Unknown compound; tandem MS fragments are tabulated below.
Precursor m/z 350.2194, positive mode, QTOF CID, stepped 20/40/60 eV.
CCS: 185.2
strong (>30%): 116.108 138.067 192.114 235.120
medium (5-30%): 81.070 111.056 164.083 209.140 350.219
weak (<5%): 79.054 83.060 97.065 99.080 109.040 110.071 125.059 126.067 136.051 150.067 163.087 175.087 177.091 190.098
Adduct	[M+H]+
Neutral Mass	349.2114
Precursor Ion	C17H28N5O3+
Fragments	235.120 C11H15N4O2+, 192.114 C10H14N3O+, 164.083 C8H10N3O+, 138.067 C6H8N3O+, 116.108 C6H14NO+
Formula	C17H27N5O3
Rdbe	7
Groups	urea; piperidine
Smiles	Cn1ccnc(N2CCC(NC(=O)NCCC3CCCO3)CC2)c1=O
